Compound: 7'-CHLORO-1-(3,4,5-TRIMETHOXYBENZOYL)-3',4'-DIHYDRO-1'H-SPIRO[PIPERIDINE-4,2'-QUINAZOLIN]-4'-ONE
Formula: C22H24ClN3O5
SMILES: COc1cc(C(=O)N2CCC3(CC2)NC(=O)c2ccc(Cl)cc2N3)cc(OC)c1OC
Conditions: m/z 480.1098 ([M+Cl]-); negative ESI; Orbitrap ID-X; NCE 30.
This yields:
(210.076 : 18)
(221.048 : 16) C11H10ClN2O-
(233.048 : 100) C12H10ClN2O-
